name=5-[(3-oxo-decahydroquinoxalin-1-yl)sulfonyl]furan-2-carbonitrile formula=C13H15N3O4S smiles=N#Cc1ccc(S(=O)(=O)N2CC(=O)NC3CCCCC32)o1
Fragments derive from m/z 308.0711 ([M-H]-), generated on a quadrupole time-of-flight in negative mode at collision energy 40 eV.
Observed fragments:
strong (>30%): 92.014 [C5H2NO-]
medium (5-30%): 65.003 [C4HO-] 84.976 [C3HOS-] 155.977 [C5H2NO3S-] 281.060 [C12H13N2O4S-]
weak (<5%): 106.016 160.075 162.090 190.084
CCS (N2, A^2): 168.1
